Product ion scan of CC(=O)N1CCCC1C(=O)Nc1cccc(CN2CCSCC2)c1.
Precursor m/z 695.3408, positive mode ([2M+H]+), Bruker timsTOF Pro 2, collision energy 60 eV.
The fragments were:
Intense, above 30% of base peak: 112.0756 [C6H10NO+], 203.1170 [C12H15N2O+], 140.0718 [C7H10NO2+]. Moderate, 5-30%: 70.0659 [C4H8N+], 186.0917 [C12H12NO+], 186.0944, 245.1310.
